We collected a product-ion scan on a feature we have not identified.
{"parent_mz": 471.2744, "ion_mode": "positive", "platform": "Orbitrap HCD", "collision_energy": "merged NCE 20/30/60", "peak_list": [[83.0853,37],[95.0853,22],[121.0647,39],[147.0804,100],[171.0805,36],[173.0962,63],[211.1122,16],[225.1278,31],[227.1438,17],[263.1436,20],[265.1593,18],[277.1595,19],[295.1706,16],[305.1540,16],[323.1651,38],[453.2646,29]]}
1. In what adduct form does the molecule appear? [M+H]+
2. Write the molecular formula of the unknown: C28H38O6
3. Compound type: Lipids and lipid-like molecules > Steroids and steroid derivatives > Hydroxysteroids
4. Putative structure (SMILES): CC12C=CC(=O)C=C1CCC1C2C(O)CC2(C)C1CC1OC(C3CCCCC3)OC12C(=O)CO
5. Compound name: Desisobutyrylciclesonide
